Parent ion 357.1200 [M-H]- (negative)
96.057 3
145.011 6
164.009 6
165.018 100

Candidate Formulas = C19H25Cl2FO (+1.8 ppm), C18H19FN4OS (+2.6 ppm), C7H19ClF4N8O2 (+4.8 ppm); 89 CHNOPSFCl formulas within 10 ppm
Formula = C18H19FN4OS
Fragments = 165.018 C9H6FS-; 164.009 C9H5FS-; 96.057 C4H6N3-
Groups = amide; benzene ring; thiophene; aryl fluoride
Smiles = CCc1nc2n(n1)CCCC2NC(=O)c1sc2cccc(F)c2c1C
Instrument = Bruker timsTOF Pro 2
Collision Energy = 40 eV
Ccs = 190.5
